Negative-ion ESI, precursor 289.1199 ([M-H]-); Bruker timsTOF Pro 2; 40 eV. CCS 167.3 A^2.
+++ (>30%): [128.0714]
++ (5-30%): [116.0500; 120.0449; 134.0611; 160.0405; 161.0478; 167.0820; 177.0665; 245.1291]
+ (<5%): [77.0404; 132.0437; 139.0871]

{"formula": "C15H18N2O4", "smiles": "O=C(NCC(=O)N1CCC(C(=O)O)CC1)c1ccccc1"}
